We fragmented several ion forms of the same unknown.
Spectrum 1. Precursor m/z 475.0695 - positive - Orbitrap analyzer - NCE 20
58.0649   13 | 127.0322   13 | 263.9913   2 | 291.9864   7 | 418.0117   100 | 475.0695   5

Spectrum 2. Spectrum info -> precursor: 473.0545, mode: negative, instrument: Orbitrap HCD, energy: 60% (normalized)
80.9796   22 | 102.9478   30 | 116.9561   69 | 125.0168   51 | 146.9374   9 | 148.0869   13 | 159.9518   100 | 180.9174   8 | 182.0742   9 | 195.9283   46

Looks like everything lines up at 474.0622 from 475.0695 as [M+H]+, 474.0618 from 473.0545 as [M-H]- neutral.
Formula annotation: C18H23ClN4O3S3. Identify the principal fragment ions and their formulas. from the [M+H]+ precursor, 418.0117 C15H17ClN3O3S3+; 291.9864 C10H11ClNO3S2+; 127.0322 C5H7N2S+; 58.0649 C3H8N+. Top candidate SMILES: CCN1CCc2nc(NC(=O)C3CCN(S(=O)(=O)c4ccc(Cl)s4)CC3)sc2C1.
